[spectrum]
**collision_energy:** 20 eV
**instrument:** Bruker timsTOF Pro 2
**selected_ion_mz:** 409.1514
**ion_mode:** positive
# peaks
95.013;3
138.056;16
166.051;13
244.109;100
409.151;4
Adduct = [M+H]+
Neutral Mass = 408.1434
Formula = C21H20N4O5
Smiles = COc1cc(NC(=O)C(C)NC(=O)c2ccoc2)ccc1NC(=O)c1cccnc1
Name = N-(4-{2-[(furan-3-yl)formamido]propanamido}-2-methoxyphenyl)pyridine-3-carboxamide
